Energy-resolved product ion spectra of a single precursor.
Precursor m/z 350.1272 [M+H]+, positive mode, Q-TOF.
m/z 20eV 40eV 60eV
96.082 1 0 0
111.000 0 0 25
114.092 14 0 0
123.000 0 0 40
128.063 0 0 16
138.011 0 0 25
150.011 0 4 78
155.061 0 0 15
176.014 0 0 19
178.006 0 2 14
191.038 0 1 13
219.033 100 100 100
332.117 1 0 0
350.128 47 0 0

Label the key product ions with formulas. 219.033 C11H8ClN2O+; 191.038 C10H8ClN2+; 155.061 C10H7N2+; 114.092 C6H12NO+; 111.000 C6H4Cl+
Give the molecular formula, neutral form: C17H20ClN3O3
Any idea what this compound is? {1-[1-(4-chlorophenyl)-3-methyl-1H-pyrazole-4-carbonyl]-5-(hydroxymethyl)pyrrolidin-3-yl}methanol
Give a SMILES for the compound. Cc1nn(-c2ccc(Cl)cc2)cc1C(=O)N1CC(CO)CC1CO
